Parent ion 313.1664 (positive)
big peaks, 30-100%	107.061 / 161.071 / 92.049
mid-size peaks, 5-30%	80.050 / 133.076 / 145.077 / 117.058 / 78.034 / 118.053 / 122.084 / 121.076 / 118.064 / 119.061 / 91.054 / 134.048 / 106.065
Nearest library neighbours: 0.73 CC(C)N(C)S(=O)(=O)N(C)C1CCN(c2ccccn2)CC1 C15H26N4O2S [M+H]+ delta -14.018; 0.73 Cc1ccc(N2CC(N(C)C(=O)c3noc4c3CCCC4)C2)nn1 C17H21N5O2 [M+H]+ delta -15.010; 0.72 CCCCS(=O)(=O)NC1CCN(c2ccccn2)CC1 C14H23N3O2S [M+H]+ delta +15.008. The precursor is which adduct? [M+H]+. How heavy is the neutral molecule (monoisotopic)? 312.1586. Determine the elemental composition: C17H20N4O2. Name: N-methyl-2-(morpholin-4-yl)-N-[(pyridin-4-yl)methyl]pyridine-3-carboxamide. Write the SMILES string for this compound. CN(Cc1ccncc1)C(=O)c1cccnc1N1CCOCC1. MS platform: Bruker timsTOF Pro 2. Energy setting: 60 eV. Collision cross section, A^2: 174.5.
